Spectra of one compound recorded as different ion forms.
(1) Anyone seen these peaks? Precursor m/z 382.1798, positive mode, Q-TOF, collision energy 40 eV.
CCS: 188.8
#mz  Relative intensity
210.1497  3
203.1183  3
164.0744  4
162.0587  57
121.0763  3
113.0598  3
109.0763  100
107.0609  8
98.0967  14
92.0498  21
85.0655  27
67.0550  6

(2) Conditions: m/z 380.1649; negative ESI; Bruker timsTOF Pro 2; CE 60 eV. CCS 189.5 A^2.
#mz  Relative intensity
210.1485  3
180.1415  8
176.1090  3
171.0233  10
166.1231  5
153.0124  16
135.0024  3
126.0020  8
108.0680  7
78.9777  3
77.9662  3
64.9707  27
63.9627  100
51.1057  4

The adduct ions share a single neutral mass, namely 381.1725 from 382.1798 as [M+H]+, 381.1722 from 380.1649 as [M-H]-.
Question: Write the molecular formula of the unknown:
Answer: C18H27N3O4S
Question: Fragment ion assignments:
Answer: from the [M-H]- precursor, 171.0233 C6H7N2O2S-, 166.1231 C10H16NO-, 153.0124 C6H5N2OS-, 64.9707 HO2S-, 63.9627 O2S-
Question: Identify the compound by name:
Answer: 1-[1-(oxane-4-carbonyl)piperidin-3-yl]-N-[(pyridin-2-yl)methyl]methanesulfonamide
Question: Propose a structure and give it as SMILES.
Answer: O=C(C1CCOCC1)N1CCCC(CS(=O)(=O)NCc2ccccn2)C1
